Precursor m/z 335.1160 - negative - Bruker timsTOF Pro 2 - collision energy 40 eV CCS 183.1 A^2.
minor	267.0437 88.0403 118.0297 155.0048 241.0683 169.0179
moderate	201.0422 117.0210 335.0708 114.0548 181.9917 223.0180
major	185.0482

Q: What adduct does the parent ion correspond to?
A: [M-H]-
Q: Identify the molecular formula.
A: C17H21ClN2O3
Q: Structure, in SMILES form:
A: c1ccc(CC2(C(=O)N3CC(NC(=O)COC)C3)CC2)c(Cl)c1
